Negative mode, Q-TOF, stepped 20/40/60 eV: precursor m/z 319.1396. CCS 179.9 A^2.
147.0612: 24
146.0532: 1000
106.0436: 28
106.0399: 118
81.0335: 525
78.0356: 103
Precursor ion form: [M-H]-. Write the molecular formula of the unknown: C16H18F2N4O. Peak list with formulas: 146.0532 C5H6F2N3-, 106.0399 C5H4N3-, 81.0335 C5H5O-. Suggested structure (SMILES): O=C(NCC1CC1c1ccccc1)Nc1ccn(CC(F)F)n1.
